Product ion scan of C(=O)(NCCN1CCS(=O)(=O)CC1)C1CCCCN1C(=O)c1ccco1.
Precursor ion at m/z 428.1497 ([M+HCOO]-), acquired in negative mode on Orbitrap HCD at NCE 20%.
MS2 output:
MAJOR: m/z 44.998 314.117 [C13H20N3O4S-]
MODERATE: m/z 382.144 [C17H24N3O5S-]
MINOR: m/z 78.985 [CH3O2S-]
